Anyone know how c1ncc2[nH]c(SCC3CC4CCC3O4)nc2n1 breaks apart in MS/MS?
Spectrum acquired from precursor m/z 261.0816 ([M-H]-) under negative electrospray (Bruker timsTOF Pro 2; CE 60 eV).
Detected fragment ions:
92.026 (222), 95.979 (551), 117.020 (126), 119.036 (250), 122.989 (979), 148.993 (394), 150.001 (999)
